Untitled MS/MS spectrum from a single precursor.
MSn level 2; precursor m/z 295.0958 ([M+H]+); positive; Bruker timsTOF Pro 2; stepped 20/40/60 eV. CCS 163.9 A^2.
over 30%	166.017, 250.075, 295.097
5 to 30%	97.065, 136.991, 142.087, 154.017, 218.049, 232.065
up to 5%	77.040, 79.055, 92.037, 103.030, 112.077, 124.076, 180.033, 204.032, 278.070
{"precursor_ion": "C13H16ClN4O2+", "fragments": "250.075 C12H13ClN3O+, 232.065 C12H11ClN3+, 166.017 C7H5ClN3+, 136.991 C6H2ClN2+, 97.065 C6H9O+", "neutral_losses": "CH3NO (formamide (or NH3 + CO)) to 250.075", "formula": "C13H15ClN4O2", "smiles": "N#Cc1cnc(N2CCC(C(O)C(N)=O)CC2)c(Cl)c1"}
